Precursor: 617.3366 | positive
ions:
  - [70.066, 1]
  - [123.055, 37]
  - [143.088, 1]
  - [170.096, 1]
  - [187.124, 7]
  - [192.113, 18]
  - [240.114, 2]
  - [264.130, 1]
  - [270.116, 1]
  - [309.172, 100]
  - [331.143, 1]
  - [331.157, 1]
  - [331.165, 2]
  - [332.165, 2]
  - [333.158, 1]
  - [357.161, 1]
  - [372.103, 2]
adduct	[2M+H]+
neutral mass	308.1637
formula	C18H20N4O
precursor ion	C36H41N8O2+
smiles	Cc1[nH]nc(C(=O)N2CCCC2C(C#N)c2ccccc2)c1C
instrument	Bruker timsTOF Pro 2
collision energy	stepped 20/40/60 eV
ccs	250.0
